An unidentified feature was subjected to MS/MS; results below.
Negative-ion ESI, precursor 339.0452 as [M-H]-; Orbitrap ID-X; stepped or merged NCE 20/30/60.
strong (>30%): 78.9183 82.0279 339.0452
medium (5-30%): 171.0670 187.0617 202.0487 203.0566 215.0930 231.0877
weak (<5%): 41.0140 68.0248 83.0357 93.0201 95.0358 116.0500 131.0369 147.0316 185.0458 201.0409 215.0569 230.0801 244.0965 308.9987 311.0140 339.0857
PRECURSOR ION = C13H16BrN4O2-
DIAGNOSTIC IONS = 78.9183 = bromide
FORMULA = C13H17BrN4O2
RDBE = 7
NAME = N-(3-bromo-4,5-diethoxybenzyl)-1H-1,2,4-triazol-3-amine
SMILES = CCOc1cc(CNc2ncn[nH]2)cc(Br)c1OCC
